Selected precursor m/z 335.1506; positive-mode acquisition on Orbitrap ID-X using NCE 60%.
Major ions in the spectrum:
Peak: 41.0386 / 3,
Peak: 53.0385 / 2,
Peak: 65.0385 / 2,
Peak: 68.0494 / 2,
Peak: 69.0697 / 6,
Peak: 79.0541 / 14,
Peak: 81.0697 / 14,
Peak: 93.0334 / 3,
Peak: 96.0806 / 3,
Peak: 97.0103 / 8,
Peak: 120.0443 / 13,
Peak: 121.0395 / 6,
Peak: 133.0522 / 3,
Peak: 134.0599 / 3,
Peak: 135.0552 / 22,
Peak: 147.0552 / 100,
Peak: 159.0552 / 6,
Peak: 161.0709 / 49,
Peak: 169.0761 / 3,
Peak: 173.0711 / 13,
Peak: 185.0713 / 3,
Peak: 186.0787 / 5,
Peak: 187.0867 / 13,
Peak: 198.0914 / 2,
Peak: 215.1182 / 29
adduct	[M+H]+
neutral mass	334.1430
precursor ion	C19H19N4O2+
fragments	215.1182 C13H15N2O+, 187.0867 C11H11N2O+, 161.0709 C9H9N2O+, 147.0552 C8H7N2O+, 135.0552 C7H7N2O+, 120.0443 C7H6NO+, 81.0697 C6H9+, 79.0541 C6H7+
formula	C19H18N4O2
rdbe	13
groups	nitrile; benzene ring; pyridine; piperidine
smiles	O(CC1CCN(c2nc3ccccc3o2)CC1)c1cc(C#N)ccn1
name	2-{[1-(1,3-benzoxazol-2-yl)piperidin-4-yl]methoxy}pyridine-4-carbonitrile
